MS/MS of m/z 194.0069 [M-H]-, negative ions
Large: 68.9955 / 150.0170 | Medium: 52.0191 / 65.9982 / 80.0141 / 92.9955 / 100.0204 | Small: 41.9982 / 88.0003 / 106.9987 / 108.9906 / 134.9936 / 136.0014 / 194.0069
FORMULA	C6H4F3NO3
FRAGMENTS	150.0170 C5H3F3NO-, 80.0141 C4H2NO-, 68.9955 CF3-, 65.9982 C3NO-, 52.0191 C3H2N-
SMILES	Cc1noc(C(F)(F)F)c1C(=O)O
INSTRUMENT	Orbitrap ID-X, MSn scans merged into one pseudo-MS2
COLLISION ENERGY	NCE 15/20/40/60 merged
